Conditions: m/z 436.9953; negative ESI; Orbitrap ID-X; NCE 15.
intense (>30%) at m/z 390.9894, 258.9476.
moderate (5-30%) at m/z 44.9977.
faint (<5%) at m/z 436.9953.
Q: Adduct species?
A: [M+HCOO]-
Q: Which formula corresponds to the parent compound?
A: C11H13IN4O4
Q: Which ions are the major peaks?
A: 390.9894 C11H12IN4O4-
Q: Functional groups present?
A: alcohol; pyrimidine
Q: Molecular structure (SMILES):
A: Nc1ncnc2c1c(I)cn2C1OC(CO)C(O)C1O
Q: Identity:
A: 5-Iodotubercidin
